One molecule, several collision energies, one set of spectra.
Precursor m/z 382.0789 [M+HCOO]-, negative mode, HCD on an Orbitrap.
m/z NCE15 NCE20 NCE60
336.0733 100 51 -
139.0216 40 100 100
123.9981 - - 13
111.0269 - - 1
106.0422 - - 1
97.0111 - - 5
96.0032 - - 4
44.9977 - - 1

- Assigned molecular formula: C16H19NO3S2
- Which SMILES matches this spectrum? S(=O)(=O)(Cc1cccc(C)c1)NCCc1ccc(C(C)=O)s1
